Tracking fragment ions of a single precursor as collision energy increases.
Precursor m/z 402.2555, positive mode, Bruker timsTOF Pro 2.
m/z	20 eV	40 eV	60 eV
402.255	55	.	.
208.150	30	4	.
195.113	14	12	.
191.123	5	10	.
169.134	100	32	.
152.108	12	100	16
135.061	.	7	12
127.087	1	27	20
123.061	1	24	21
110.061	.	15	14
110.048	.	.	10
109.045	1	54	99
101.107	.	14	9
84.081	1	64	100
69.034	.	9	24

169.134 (C9H17N2O+) rules the low-energy spectrum, and 84.081 (C5H10N+) rules the high-energy one.
1. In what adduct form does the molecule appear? [M+H]+
2. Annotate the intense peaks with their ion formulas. 208.150 C13H19FN+, 195.113 C10H15N2O2+, 169.134 C9H17N2O+, 152.108 C9H14NO+, 135.061 C9H8F+, 127.087 C6H11N2O+, 123.061 C8H8F+, 110.061 C6H8NO+
3. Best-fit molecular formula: C23H32FN3O2
4. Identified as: 1-(1-cyclopropanecarbonylpiperidin-4-yl)-3-{[1-(3-fluorophenyl)cyclohexyl]methyl}urea
5. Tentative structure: O=C(NCC1(c2cccc(F)c2)CCCCC1)NC1CCN(C(=O)C2CC2)CC1
